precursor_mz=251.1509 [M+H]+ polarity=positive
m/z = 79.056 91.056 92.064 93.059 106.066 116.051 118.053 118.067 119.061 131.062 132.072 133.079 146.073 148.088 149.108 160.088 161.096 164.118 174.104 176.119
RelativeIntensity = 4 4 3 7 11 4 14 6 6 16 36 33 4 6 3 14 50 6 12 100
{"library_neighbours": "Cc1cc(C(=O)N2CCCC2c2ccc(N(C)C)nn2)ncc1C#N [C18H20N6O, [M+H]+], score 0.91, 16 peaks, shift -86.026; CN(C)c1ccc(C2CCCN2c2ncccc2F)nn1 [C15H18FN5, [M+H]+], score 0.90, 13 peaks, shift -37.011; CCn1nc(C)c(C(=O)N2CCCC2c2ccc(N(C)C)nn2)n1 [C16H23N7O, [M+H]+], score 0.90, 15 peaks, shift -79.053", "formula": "C12H18N4O2", "fragments": "176.119 C10H14N3+; 174.104 C10H12N3+; 160.088 C9H10N3+; 133.079 C8H9N2+; 131.062 C8H7N2+; 118.067 C8H8N+; 118.053 C7H6N2+; 93.059 C6H7N+", "smiles": "CN(C)c1ccc(C2CCCN2C(=O)CO)nn1", "instrument": "Bruker timsTOF Pro 2", "collision_energy": "40 eV", "ccs": "157.0"}
